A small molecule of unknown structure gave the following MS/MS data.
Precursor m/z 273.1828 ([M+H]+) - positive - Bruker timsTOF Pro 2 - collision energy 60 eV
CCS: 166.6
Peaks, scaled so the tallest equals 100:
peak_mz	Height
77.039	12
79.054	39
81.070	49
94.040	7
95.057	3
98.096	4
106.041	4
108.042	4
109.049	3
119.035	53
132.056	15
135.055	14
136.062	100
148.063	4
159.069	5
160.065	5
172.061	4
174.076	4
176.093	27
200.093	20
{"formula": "C14H20N6", "smiles": "NCC1CCC(Nc2ncnc3c2ncn3C2CC2)C1"}
